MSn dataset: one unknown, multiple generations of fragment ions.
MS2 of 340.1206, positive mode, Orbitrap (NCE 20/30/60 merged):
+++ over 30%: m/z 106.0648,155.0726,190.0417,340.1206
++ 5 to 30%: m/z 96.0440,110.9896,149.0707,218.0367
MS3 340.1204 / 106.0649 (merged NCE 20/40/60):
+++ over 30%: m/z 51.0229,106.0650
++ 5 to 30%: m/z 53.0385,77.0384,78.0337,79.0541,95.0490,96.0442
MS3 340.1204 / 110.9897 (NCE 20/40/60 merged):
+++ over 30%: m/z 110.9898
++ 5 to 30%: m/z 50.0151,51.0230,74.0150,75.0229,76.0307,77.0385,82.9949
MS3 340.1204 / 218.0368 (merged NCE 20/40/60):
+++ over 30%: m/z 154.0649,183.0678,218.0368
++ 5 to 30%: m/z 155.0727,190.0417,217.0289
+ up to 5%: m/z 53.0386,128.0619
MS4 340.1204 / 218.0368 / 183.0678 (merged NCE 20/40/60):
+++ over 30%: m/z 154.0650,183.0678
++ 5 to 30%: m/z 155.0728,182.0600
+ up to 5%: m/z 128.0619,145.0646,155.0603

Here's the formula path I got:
C19H19ClN3O+, minus C12H11ClN2O gives C7H8N+
C19H19ClN3O+, minus C7H10N2 gives C12H9ClNO+, minus Cl gives C12H9NO+
Adduct: [M+H]+
Formula: C19H18ClN3O
Smiles: CC(NC(=O)Cc1cccn1-c1cccc(Cl)c1)c1cccnc1
